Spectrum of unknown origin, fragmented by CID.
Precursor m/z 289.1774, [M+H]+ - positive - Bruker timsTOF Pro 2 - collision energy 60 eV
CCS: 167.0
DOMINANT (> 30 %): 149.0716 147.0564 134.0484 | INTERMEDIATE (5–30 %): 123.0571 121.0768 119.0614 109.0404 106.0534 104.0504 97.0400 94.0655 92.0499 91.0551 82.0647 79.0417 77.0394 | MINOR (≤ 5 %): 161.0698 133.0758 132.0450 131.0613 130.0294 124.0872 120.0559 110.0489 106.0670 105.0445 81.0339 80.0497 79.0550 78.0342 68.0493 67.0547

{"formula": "C14H20N6O", "smiles": "CCn1c(C)nnc1CN1CCCC1c1ccc(O)nn1"}
